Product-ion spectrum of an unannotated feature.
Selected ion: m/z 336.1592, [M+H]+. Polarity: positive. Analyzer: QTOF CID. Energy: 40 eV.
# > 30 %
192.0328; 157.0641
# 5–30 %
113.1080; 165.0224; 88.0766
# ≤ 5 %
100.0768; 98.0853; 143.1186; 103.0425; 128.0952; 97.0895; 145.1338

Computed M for [M+H]+: 336.1592 - 1.0073 = 335.1519
Of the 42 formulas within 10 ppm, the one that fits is C16H22ClN5O (+1.9 ppm, RDBE 8).
Fragment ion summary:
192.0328 C9H7ClN3+, loss of C7H16N2O
113.1080 C6H13N2+, loss of C10H10ClN3O
100.0768 C5H10NO+, loss of C11H13ClN4
98.0853 C5H10N2+, loss of C11H13ClN3O
88.0766 C4H10NO+, loss of C12H13ClN4
For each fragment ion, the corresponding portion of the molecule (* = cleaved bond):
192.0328 *Cc1ccc(Cl)cc1-n1cncn1
98.0853 *N1CCN(*)C(C)C1
These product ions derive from C1(C)CN(CCO)CCN1Cc1ccc(Cl)cc1-n1cncn1, molecular formula C16H22ClN5O.
